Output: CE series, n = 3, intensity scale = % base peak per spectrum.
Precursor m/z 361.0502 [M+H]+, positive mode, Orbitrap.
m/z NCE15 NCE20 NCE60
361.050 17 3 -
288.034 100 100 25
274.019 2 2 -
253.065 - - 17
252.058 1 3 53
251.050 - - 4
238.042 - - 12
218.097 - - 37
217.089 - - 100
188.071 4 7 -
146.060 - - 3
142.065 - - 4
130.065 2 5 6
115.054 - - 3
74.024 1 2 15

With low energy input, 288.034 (C16H12Cl2N+) is the prominent product ion; with high energy input, 217.089 (C16H11N+) is.
Which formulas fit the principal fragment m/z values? 288.034 C16H12Cl2N+, 253.065 C16H12ClN+, 252.058 C16H11ClN+, 238.042 C15H9ClN+, 218.097 C16H12N+, 217.089 C16H11N+, 74.024 C2H4NO2+
Proposed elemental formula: C18H14Cl2N2O2
Structure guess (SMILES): c12ccccc1c1c([nH]2)C(c2ccc(Cl)cc2Cl)NC(C(=O)O)C1
Compound: GNF-Pf-4188
